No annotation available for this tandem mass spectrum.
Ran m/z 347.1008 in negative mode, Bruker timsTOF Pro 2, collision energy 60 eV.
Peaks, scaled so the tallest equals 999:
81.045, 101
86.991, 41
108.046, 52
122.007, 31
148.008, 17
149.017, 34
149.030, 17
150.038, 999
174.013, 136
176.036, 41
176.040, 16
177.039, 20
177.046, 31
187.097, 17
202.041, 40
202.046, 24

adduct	[M-H]-
neutral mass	348.1079
fragments	174.013 C8H4N3S-; 86.991 C3H3OS-
formula	C16H20N4OS2
rdbe	9
smiles	c12c(sc3nc(SC(C)C(=O)NC4CC4)nc(N)c13)CCCC2
